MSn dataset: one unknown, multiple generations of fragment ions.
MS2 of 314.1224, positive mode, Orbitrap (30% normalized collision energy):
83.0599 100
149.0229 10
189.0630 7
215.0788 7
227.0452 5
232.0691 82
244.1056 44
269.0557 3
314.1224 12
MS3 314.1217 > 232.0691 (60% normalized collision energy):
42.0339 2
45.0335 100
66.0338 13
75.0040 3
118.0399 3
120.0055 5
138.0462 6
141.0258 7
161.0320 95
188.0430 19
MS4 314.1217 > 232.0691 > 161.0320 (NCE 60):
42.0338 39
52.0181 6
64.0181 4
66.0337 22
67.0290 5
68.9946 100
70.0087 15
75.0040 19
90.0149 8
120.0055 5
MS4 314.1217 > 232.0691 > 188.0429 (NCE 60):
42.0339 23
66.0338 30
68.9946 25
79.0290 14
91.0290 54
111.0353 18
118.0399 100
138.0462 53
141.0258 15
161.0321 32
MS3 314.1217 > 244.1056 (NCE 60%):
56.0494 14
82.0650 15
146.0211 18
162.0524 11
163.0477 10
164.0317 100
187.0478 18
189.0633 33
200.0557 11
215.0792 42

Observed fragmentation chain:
C13H15F3N5O+ -(C4H6N2)-> C9H9F3N3O+ -(C3H5NO)-> C6H4F3N2+
C13H15F3N5O+ -(C4H6N2)-> C9H9F3N3O+ -(C2H4O)-> C7H5F3N3+
{"adduct": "[M+H]+", "formula": "C13H14F3N5O", "smiles": "Cc1nc(C(=O)NCCn2ccnc2C)cc(C(F)(F)F)n1"}
